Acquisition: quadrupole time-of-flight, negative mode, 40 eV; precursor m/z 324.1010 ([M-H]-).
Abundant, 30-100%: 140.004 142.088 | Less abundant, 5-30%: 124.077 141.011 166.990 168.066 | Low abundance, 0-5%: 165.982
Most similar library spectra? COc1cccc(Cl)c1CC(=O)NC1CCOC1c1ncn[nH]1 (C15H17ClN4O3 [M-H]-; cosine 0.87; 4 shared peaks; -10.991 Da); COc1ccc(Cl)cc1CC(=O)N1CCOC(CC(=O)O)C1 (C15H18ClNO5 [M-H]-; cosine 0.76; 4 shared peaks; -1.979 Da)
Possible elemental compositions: C16H20ClNO4 (+0.6 ppm), C9H17ClF5N5 (-3.0 ppm), C13H24ClNO4S (-9.8 ppm); 55 CHNOPSFCl formulas within 10 ppm
Which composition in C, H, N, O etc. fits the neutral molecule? C16H20ClNO4
Annotated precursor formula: C16H19ClNO4-
Common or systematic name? 4-[2-(5-chloro-2-methoxyphenyl)acetamido]cyclohexane-1-carboxylic acid
Candidate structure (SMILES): C1(NC(=O)Cc2cc(Cl)ccc2OC)CCC(C(=O)O)CC1
